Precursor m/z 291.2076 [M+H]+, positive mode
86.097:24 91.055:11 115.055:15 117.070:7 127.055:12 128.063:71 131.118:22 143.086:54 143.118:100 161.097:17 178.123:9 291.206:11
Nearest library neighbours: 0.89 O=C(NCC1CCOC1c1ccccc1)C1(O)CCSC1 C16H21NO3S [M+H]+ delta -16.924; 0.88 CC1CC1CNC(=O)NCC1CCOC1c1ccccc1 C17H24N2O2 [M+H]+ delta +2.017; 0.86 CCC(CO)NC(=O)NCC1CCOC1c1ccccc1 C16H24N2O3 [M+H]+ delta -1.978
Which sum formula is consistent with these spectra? C17H26N2O2
What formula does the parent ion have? C17H27N2O2+
What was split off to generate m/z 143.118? C10H12O
Which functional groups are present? urea, benzene ring
Structure, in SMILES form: CCC(CC)NC(=O)NCC1CCOC1c1ccccc1
What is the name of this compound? 3-(pentan-3-yl)-1-{[(2S,3R)-2-phenyloxolan-3-yl]methyl}urea
Instrument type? Bruker timsTOF Pro 2
Collision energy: stepped 20/40/60 eV
Collision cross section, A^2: 172.8
